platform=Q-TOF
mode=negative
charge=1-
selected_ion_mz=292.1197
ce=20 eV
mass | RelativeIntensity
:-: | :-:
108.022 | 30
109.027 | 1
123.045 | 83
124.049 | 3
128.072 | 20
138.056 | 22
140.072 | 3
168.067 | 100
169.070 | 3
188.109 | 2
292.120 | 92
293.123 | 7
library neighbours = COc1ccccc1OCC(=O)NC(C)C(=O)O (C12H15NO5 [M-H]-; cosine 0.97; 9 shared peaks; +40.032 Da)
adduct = [M-H]-
formula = C15H19NO5
fragments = 168.067 C8H10NO3-, 140.072 C7H10NO2-, 138.056 C7H8NO2-, 128.072 C6H10NO2-, 123.045 C7H7O2-, 108.022 C6H4O2-
groups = carboxylic acid; amide; methoxy; benzene ring
smiles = c1cccc(OCC(=O)NC2(C(=O)O)CCCC2)c1OC
